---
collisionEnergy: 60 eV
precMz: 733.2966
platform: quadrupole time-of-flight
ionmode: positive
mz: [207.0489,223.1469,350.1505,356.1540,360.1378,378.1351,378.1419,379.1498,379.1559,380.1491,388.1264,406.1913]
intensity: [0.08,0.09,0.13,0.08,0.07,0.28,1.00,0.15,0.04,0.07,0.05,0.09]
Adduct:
[2M+Na]+
Neutral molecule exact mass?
355.1532
Best-fit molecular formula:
C19H21N3O4
Product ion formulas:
378.1419 C19H21N3NaO4+
Structure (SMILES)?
COCC1(C(N)=O)CCCN1C(=O)c1ccc(Oc2ccccc2)nc1
